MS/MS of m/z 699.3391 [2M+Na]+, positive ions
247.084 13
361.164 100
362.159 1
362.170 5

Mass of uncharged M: 338.1743
Neutral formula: C19H22N4O2
Functional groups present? amide; tertiary amine; benzene ring; pyridine; pyrrolidine
Structure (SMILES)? Cc1cccc(C(=O)Nc2ccccc2CN2CCCC2C(N)=O)n1
Record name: N-{2-[(2-carbamoylpyrrolidin-1-yl)methyl]phenyl}-6-methylpyridine-2-carboxamide
Which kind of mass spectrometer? Bruker timsTOF Pro 2
Collision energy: stepped 20/40/60 eV
CCS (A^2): 259.1
